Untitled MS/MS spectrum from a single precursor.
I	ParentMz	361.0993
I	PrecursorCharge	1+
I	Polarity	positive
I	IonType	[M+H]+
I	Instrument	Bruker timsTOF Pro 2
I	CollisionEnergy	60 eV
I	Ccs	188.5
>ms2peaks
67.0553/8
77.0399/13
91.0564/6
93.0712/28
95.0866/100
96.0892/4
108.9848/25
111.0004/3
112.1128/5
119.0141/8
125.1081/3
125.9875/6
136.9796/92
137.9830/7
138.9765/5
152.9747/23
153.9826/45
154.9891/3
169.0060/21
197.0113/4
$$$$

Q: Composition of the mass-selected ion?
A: C15H22ClN2O4S+
Q: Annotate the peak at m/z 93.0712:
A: C7H9+
Q: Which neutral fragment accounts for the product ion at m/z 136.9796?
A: C8H20N2O3S
Q: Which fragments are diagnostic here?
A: 77.0399 = phenyl
Q: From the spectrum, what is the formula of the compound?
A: C15H21ClN2O4S
Q: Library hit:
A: methyl 4-{[2-(aminomethyl)cyclohexyl]sulfamoyl}-2-chlorobenzoate
Q: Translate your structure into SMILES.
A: COC(=O)c1ccc(S(=O)(=O)NC2CCCCC2CN)cc1Cl
